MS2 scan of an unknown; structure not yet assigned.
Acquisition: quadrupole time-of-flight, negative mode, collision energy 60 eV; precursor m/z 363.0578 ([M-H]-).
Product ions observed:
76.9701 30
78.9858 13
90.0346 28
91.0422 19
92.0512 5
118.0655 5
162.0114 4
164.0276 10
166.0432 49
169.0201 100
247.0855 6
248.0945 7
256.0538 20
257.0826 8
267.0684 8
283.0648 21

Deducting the [M-H]- adduct from the precursor gives 363.0578 + 1.0073 = 364.0651 Da.
Against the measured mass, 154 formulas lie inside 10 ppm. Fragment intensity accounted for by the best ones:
C12H14F2N4O5S -0.6 ppm, 100%
C17H17ClN2O3S +0.6 ppm, 100%
C16H17N2O4PS +1.1 ppm, 100%
Fragment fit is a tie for C17H17ClN2O3S and C12H14F2N4O5S. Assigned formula C17H17ClN2O3S (+0.6 ppm, RDBE 10).
Observed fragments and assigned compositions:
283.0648 C16H12ClN2O-, loss of CH4O2S
256.0538 C15H11ClNO-, loss of C2H5NO2S
166.0432 C9H9ClN-, loss of C8H7NO3S
90.0346 C6H4N-, loss of C11H12ClNO3S
76.9701 CHO2S-, loss of C16H15ClN2O
The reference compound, CS(=O)(=O)Nc1cccc(C(=O)N2CCCc3cc(Cl)ccc32)c1, has the formula C17H17ClN2O3S.
